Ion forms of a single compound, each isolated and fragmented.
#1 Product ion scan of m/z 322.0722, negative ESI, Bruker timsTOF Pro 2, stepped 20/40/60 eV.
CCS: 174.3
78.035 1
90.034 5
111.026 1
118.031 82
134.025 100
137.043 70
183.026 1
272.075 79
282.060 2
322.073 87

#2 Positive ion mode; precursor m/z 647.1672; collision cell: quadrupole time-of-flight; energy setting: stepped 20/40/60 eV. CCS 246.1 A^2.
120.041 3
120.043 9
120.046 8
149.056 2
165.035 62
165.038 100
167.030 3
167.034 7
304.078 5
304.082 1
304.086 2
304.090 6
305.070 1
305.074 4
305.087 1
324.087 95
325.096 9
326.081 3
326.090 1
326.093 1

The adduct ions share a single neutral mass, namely 323.0795 from 322.0722 as [M-H]-, 323.0800 from 647.1672 as [2M+H]+.
Provide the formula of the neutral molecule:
C16H15F2NO2S
Major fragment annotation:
from the [M-H]- precursor, 272.075 C15H14NO2S-, 137.043 C8H9S-, 134.025 C7H4NO2-, 90.034 C6H4N-
Which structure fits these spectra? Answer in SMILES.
O=C(Nc1ccccc1OC(F)F)c1cc2c(s1)CCCC2
Name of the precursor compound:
N-[2-(difluoromethoxy)phenyl]-4,5,6,7-tetrahydro-1-benzothiophene-2-carboxamide
